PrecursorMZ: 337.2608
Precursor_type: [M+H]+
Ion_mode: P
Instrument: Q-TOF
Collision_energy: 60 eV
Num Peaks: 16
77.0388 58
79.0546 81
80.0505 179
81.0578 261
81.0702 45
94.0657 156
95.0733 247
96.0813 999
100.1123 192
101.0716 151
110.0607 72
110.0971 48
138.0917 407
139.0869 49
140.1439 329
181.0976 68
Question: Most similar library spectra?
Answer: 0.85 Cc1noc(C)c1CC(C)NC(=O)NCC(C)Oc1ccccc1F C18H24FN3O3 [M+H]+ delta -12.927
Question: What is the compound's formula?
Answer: C18H32N4O2
Question: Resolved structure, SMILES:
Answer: Cc1noc(C)c1C(C)CNC(=O)NCC(C)N1CCC(C)CC1
